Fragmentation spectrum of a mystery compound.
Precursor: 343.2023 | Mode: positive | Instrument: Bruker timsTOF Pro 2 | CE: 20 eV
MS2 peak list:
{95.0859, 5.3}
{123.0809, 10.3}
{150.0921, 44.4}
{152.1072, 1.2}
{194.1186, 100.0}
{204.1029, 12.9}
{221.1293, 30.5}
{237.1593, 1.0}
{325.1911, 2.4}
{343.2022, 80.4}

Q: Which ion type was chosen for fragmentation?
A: [M+H]+
Q: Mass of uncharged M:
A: 342.1943
Q: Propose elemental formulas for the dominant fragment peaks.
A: 221.1293 C12H17N2O2+; 204.1029 C12H14NO2+; 194.1186 C11H16NO2+; 150.0921 C9H12NO+; 123.0809 C8H11O+
Q: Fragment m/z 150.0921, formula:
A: C9H12NO+
Q: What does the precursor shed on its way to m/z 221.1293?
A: C8H10O
Q: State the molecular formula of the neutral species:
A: C20H26N2O3
Q: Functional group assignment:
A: amide; benzene ring
Q: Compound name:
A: N-[3-oxo-3-(2,3,4,5-tetrahydro-1,4-benzoxazepin-4-yl)propyl]bicyclo[2.2.1]heptane-2-carboxamide
Q: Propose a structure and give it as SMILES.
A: O=C(NCCC(=O)N1CCOc2ccccc2C1)C1CC2CCC1C2
